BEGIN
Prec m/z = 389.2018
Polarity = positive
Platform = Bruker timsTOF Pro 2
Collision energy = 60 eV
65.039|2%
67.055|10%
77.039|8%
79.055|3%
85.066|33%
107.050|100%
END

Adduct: [M+H]+
Formula: C20H28N4O2S
Smiles: Cc1nsc(N2CCCN(Cc3ccc(OCC4CCCO4)cc3)CC2)n1
